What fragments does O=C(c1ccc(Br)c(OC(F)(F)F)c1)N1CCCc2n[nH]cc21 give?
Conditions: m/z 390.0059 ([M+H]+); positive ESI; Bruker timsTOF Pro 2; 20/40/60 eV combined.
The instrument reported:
94.0223:5 172.9403:33 200.9467:8 238.9325:7[C7H3BrF3O+] 266.9278:100[C8H3BrF3O2+] 390.0072:95[C14H12BrF3N3O2+]
